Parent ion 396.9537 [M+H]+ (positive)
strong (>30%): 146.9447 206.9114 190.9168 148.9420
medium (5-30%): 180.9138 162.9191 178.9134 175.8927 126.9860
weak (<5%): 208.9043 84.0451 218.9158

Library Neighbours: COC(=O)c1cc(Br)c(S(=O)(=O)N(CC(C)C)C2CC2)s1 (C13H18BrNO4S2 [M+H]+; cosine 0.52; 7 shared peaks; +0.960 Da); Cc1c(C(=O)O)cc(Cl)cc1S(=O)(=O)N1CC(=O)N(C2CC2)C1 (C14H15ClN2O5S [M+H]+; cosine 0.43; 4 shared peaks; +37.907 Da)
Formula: C11H13BrN2O5S2
Name: methyl 4-bromo-5-[(2-methyl-3-oxopiperazin-1-yl)sulfonyl]thiophene-2-carboxylate
Smiles: C1CN(S(=O)(=O)c2sc(C(=O)OC)cc2Br)C(C)C(=O)N1
Instrument: Bruker timsTOF Pro 2
Collision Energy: 60 eV
Ccs: 178.8
